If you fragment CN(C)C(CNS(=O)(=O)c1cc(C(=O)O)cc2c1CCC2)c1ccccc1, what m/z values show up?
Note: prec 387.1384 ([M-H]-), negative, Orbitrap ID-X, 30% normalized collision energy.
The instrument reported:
**MINOR (below 5%)** 180.0236
**MODERATE (5-30%)** 64.9698 196.0429 387.1382
**MAJOR (above 30% of base peak)** 181.0322 227.0854 343.1481
